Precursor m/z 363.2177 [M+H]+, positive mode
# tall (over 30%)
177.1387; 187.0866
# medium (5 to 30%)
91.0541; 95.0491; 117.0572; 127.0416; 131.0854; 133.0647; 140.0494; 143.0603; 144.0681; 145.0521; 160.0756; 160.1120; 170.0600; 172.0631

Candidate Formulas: C22H26N4O (-0.7 ppm), C19H35FOS2 (-2.5 ppm), C15H23FN10 (+3.6 ppm), C10H29F2N8O2P (-4.1 ppm); 18 CHNOPSFCl formulas within 5 ppm
Formula: C22H26N4O
Diagnostic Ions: 91.0541 = benzyl/tropylium
Smiles: COc1ccc(-c2[nH]ncc2CN2CC(CN)C(c3ccccc3)C2)cc1
Instrument: Orbitrap ID-X, MSn scans merged into one pseudo-MS2
Collision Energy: stepped or merged NCE 20/30/40/60
